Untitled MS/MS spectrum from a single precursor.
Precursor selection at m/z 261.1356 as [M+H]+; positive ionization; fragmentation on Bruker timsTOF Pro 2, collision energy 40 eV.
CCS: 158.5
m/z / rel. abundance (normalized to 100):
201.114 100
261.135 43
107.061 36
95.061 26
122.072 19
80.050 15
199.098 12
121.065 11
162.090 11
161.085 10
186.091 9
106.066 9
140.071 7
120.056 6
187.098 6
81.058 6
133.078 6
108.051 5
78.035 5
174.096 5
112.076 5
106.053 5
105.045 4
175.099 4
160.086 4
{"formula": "C13H16N4O2", "smiles": "COC(=O)C1CCn2c(nnc2-c2cccn2C)C1"}
